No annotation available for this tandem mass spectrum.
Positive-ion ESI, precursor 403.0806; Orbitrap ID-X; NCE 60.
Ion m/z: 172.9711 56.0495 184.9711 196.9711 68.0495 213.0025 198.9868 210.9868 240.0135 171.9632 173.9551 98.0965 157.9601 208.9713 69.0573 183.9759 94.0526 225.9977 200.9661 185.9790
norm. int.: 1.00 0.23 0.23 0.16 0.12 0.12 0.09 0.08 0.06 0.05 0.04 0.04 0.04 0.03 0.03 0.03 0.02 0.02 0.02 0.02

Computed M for [M+H]+: 403.0806 - 1.0073 = 402.0733
Allowing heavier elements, C15H23BrN4O2S fits at +2.0 ppm (RDBE 6).
Reading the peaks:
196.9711 C7H6BrN2+, loss of C8H18N2O2S
184.9711 C6H6BrN2+, loss of C9H18N2O2S
172.9711 C5H6BrN2+, loss of C10H18N2O2S
68.0495 C4H6N+, loss of C11H18BrN3O2S
56.0495 C3H6N+, loss of C12H18BrN3O2S
Annotation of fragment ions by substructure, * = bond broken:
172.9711 *N(*)c1ccc(Br)cn1
Note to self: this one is CC1CCN(S(=O)(=O)N2CCN(c3ccc(Br)cn3)CC2)CC1, C15H23BrN4O2S.
Some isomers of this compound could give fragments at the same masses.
